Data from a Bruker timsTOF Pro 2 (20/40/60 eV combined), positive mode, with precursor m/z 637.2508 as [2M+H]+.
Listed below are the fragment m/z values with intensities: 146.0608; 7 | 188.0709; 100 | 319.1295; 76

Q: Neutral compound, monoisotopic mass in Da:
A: 318.1216
Q: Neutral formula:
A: C16H18N2O5
Q: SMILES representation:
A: CC(=O)N1CCc2cc(C(=O)N3CCOCC3C(=O)O)ccc21
